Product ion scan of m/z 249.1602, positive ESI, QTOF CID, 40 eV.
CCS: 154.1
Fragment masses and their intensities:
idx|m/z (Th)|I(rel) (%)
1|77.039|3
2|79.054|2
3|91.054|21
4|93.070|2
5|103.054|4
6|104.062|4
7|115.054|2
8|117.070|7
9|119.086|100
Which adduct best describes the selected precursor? [M+H]+. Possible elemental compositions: C14H20N2O2 (+1.8 ppm), C11H21FN2O3 (-2.8 ppm), C13H25ClO2 (-5.6 ppm); 7 CHNOPSFCl formulas within 10 ppm. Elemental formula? C14H20N2O2. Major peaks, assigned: 119.086 C9H11+; 117.070 C9H9+; 91.054 C7H7+. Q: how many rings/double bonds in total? 6. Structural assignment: NC(=O)C1CN(Cc2c(C)cccc2C)CCO1.
